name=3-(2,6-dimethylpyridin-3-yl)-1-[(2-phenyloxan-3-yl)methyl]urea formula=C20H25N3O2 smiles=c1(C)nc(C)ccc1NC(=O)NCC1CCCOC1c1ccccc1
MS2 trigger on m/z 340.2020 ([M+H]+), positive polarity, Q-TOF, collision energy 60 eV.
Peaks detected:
80.0504 5
94.0654 4
96.0814 4
105.0457 3
106.0659 4
121.0771 26
123.0923 14
149.0717 100
Collision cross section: 184.1
